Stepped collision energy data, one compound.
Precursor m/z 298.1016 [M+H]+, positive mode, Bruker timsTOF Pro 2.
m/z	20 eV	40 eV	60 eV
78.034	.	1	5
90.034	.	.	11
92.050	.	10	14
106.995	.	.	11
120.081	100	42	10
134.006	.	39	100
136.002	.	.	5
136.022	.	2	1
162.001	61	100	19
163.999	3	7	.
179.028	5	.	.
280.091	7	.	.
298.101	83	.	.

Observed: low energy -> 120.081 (C8H10N+) base peak; high energy -> 134.006 (C7H4NS+) base peak.
Q: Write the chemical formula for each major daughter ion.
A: 162.001 C8H4NOS+; 134.006 C7H4NS+; 120.081 C8H10N+; 92.050 C6H6N+; 90.034 C6H4N+
Q: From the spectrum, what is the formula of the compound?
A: C16H15N3OS
Q: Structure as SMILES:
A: CCC(NC(=O)c1ccc2ncsc2c1)c1ccccn1
Q: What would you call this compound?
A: N-[(1S)-1-(pyridin-2-yl)propyl]-1,3-benzothiazole-6-carboxamide
